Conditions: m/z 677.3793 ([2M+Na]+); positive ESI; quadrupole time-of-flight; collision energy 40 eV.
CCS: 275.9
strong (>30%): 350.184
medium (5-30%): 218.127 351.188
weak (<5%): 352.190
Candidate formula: C19H25N3O2. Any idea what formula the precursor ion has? C38H50N6NaO4+. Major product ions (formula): 350.184 C19H25N3NaO2+, 218.127 C10H17N3NaO+. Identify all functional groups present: amide, benzene ring, pyrazole. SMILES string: C(C)C(CC)n1nc(C(=O)NC2COc3ccc(C)cc32)cc1C. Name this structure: 5-methyl-N-(5-methyl-2,3-dihydro-1-benzofuran-3-yl)-1-(pentan-3-yl)-1H-pyrazole-3-carboxamide.
